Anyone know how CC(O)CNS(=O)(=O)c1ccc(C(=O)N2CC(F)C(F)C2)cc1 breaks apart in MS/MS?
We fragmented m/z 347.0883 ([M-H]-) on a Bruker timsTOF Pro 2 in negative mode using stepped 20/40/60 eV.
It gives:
m/z	Relative intensity
66.0359	9
185.0723	12
186.0563	18
210.0737	36
225.0852	13
226.0690	39
283.1271	6
289.0471	19
307.0759	12
327.0829	14
347.0885	100
